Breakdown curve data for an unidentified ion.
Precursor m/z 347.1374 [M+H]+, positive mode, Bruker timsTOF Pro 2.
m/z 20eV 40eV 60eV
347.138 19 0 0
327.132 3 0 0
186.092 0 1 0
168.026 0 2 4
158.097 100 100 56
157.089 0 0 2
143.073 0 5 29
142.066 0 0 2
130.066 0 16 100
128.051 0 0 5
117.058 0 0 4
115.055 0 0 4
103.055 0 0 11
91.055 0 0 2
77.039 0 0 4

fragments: 143.073 C10H9N+; 130.066 C9H8N+
formula: C19H17F3N2O
smiles: c1ccc(C(F)(F)F)c(NC(=O)Cc2cn(CC)c3ccccc23)c1
name: 2-(1-ethyl-1H-indol-3-yl)-N-[2-(trifluoromethyl)phenyl]acetamide
